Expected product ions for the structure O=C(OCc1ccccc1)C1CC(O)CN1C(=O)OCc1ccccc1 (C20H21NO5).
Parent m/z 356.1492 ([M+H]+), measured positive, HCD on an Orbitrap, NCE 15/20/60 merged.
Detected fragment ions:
# dominant (30-100%)
91.054
# intermediate (5-30%)
181.101; 312.159
# minor (0-5%)
65.039; 132.065; 165.071; 166.078; 176.107; 220.097
